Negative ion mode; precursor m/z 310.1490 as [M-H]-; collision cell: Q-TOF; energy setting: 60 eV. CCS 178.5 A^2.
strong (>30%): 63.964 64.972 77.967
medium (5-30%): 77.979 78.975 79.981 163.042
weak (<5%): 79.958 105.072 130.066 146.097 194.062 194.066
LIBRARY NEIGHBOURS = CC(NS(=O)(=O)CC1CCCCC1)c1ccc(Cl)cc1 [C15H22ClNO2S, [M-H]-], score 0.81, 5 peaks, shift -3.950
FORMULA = C16H25NO3S
PRECURSOR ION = C16H24NO3S-
SMILES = Cc1cc(C)cc(C(C)NS(=O)(=O)CC2CCOCC2)c1
